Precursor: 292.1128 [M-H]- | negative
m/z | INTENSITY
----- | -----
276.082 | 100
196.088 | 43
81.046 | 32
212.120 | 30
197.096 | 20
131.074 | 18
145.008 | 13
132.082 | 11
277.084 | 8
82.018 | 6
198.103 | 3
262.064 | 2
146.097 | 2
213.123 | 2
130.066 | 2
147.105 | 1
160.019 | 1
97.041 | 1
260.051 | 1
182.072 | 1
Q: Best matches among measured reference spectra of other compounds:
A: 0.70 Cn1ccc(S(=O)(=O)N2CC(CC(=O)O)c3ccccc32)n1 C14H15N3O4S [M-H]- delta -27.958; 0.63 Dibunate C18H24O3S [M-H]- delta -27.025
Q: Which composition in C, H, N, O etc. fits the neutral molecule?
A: C14H19N3O2S
Q: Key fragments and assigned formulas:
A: 276.082 C13H14N3O2S-; 145.008 C4H5N2O2S-; 132.082 C9H10N-; 131.074 C9H9N-; 81.046 C4H5N2-
Q: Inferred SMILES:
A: Cn1nccc1S(=O)(=O)Nc1ccc(C(C)(C)C)cc1
Q: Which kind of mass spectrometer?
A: Bruker timsTOF Pro 2
Q: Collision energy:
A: 60 eV
Q: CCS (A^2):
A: 171.4
